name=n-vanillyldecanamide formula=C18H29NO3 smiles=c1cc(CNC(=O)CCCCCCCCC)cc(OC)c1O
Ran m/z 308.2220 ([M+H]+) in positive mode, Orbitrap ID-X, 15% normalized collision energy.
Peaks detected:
Dominant [>30%]: 137.059 [C8H9O2+]
Intermediate [5-30%]: 155.143 [C10H19O+]
Minor [<5%]: 184.170 [C11H22NO+], 308.223 [C18H30NO3+]
